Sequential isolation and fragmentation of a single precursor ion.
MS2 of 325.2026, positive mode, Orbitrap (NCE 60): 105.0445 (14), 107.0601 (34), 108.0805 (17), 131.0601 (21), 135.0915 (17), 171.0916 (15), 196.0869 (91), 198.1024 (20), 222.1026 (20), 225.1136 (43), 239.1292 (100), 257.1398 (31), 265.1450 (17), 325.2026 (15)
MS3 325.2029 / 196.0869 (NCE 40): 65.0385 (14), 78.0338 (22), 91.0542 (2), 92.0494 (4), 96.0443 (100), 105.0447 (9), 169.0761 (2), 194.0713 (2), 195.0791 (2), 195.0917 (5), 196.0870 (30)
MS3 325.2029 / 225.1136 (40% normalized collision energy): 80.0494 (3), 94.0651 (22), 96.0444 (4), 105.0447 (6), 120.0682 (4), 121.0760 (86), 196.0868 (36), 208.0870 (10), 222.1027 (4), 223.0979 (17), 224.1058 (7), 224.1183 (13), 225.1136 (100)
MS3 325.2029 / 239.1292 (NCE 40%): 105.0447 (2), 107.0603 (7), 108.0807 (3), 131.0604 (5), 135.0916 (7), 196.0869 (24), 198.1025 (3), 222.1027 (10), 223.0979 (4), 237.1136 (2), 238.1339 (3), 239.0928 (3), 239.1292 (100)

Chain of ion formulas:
C19H25N4O+, minus C7H15NO gives C12H10N3+
C19H25N4O+, minus C6H12O gives C13H13N4+
C19H25N4O+, minus C5H10O gives C14H15N4+
1. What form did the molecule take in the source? [M+H]+
2. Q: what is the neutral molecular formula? C19H24N4O
3. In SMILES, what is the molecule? CC(C)C1CN(c2nc(-c3ccccn3)nc3c2CCC3)CCO1
4. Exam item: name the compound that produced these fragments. 2-(propan-2-yl)-4-[2-(pyridin-2-yl)-5H,6H,7H-cyclopenta[d]pyrimidin-4-yl]morpholine
